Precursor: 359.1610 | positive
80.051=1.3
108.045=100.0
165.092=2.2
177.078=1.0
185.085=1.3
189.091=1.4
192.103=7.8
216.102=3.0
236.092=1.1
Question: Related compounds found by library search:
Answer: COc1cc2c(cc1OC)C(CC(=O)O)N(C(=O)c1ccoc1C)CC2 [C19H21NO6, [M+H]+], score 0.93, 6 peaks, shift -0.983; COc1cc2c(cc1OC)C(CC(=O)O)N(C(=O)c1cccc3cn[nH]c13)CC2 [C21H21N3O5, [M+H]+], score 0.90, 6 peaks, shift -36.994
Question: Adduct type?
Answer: [M+H]+
Question: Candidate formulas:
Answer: C19H22N2O5 (+2.4 ppm), C10H27N6O4PS (-4.2 ppm), C14H28FO7P (-5.4 ppm), C20H23FN2OS (+6.2 ppm), C17H21F3N2O3 (+9.2 ppm); 73 CHNOPSFCl formulas within 10 ppm
Question: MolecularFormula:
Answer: C19H22N2O5
Question: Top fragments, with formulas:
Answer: 216.102 C13H14NO2+; 192.103 C11H14NO2+; 108.045 C6H6NO+
Question: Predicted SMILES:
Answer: COc1cc2c(cc1OC)C(CC(=O)O)N(C(=O)c1cccn1C)CC2
Question: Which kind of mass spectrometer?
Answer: Bruker timsTOF Pro 2
Question: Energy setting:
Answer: 40 eV
Question: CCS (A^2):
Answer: 186.7
